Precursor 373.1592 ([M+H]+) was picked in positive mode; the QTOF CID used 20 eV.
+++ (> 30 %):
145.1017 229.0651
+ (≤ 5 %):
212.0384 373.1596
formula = C20H24N2O3S
precursor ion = C20H25N2O3S+
fragments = 145.1017 C11H13+
groups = amide; aniline nitrogen; sulfonamide; benzene ring
smiles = Cc1ccc(C(=O)NC2CC(C)(C)c3ccccc32)cc1NS(C)(=O)=O
name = N-(3,3-dimethyl-2,3-dihydro-1H-inden-1-yl)-3-methanesulfonamido-4-methylbenzamide
